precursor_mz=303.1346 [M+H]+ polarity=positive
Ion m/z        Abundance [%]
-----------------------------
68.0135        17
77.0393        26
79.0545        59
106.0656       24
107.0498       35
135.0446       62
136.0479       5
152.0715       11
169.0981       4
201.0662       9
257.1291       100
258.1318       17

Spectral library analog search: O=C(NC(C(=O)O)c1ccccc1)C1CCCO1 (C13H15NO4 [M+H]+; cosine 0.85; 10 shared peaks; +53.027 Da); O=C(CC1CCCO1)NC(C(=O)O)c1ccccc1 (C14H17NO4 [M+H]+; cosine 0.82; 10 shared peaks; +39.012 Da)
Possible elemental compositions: C11H21F3N2O2S (-0.9 ppm), C16H18N2O4 (+2.2 ppm), C7H17F3N8S (+8.0 ppm); 40 CHNOPSFCl formulas within 10 ppm
What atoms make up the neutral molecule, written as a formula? C16H18N2O4
Which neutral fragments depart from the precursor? CH2O2 (formic acid (or H2O + CO)) to 257.1291
Q: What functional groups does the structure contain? carboxylic acid, amide, benzene ring
Identify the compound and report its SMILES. CCC(C)c1cc(C(=O)NC(C(=O)O)c2ccccc2)on1
Instrument: Bruker timsTOF Pro 2
Which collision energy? stepped 20/40/60 eV
Collision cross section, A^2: 256.9
